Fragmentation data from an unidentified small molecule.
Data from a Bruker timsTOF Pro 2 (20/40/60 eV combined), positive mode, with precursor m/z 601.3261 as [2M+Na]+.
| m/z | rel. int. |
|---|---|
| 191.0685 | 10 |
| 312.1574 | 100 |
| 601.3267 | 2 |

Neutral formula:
C17H23NO3
Which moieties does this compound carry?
carboxylic acid; amide; benzene ring
Molecular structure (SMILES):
CCc1cccc(NC(=O)CC2(C(=O)O)CCCCC2)c1
